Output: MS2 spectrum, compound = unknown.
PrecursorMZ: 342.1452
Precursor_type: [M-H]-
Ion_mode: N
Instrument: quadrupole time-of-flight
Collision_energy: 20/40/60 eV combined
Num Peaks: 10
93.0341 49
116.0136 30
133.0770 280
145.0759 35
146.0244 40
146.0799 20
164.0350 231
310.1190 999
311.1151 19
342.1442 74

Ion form [M-H]-; neutral M computed as 342.1452 + 1.0073 = 343.1525.
Accurate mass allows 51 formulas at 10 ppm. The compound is C18H21N3O4 (-2.1 ppm, 10 rings plus double bonds).
MS2 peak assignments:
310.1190 C17H16N3O3-, loss of methanol (CH4O)
164.0350 C8H6NO3-, loss of C10H14N2O
146.0244 C8H4NO2-, loss of C10H16N2O2
145.0759 C9H9N2-, loss of C9H11NO4
133.0770 C8H9N2-, loss of C10H11NO4
116.0136 C7H2NO-, loss of C11H18N2O3
93.0341 C6H5O-, loss of C12H15N3O3
Interpreted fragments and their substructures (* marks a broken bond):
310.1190 *C1CC(c2nc(C)c(C)[nH]2)N(C(=O)c2ccc3c(c2)OCO3)C1
164.0350 *N(*)C(=O)c1ccc2c(c1)OCO2
Output: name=2-[(2S,4R)-1-(1,3-dioxaindane-5-carbonyl)-4-methoxypyrrolidin-2-yl]-4,5-dimethyl-1H-imidazole; formula=C18H21N3O4; smiles=COC1CC(c2nc(C)c(C)[nH]2)N(C(=O)c2ccc3c(c2)OCO3)C1
